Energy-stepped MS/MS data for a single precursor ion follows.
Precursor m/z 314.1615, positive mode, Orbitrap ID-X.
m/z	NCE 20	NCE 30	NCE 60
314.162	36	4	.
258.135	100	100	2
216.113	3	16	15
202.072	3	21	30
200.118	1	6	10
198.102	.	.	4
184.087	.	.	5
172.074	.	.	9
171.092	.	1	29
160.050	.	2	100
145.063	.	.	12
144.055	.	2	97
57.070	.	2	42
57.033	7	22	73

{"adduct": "[M+H]+", "formula": "C16H19N5O2", "smiles": "CCC(=O)Nc1nonc1-c1nc2ccccc2n1CC(C)C", "name": "N-[4-(1-isobutyl-1H-benzimidazol-2-yl)-1,2,5-oxadiazol-3-yl]propanamide"}
